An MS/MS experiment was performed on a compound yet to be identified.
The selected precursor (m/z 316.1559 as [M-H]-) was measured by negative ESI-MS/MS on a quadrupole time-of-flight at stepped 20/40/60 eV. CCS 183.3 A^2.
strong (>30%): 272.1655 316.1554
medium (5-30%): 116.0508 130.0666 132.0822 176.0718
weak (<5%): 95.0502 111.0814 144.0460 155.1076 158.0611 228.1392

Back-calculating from [M-H]-, 316.1559 + 1.0073 yields a neutral mass of 317.1632 Da.
Q: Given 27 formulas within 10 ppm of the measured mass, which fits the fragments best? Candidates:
C11H23N7O2S -0.7 ppm, 98%
C18H23NO4 +1.5 ppm, 100%
C12H24N5O3P +4.7 ppm, 98%
C11H20FN7O3 +6.3 ppm, 98%
Best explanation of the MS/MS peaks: C18H23NO4 (+1.5 ppm, RDBE 8).
Going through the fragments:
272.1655 C17H22NO2-, loss of carbon dioxide (CO2)
176.0718 C10H10NO2-, loss of C8H12O2
132.0822 C9H10N-, loss of C9H12O4
130.0666 C9H8N-, loss of C9H14O4
116.0508 C8H6N-, loss of C10H16O4
Proposed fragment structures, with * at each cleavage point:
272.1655 *CC1CN(C(=O)C2C(C)OC(C)C2C)c2ccccc21
176.0718 *N1CC(CC(=O)O)c2ccccc21
132.0822 *CC1CN(*)c2ccccc21
130.0666 *CC1CN(*)c2ccccc21
Compound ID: 2-[1-(2,4,5-trimethyloxolane-3-carbonyl)-2,3-dihydro-1H-indol-3-yl]acetic acid; molecular formula C18H23NO4; SMILES CC1OC(C)C(C(=O)N2CC(CC(=O)O)c3ccccc32)C1C
